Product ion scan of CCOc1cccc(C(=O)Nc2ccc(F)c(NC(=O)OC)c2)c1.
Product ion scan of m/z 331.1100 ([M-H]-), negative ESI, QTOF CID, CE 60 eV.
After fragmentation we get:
Mass,Int.,ion
92.026,999,C6H4O-
157.008,135,
178.049,106,C9H8NO3-
CCS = 200.4
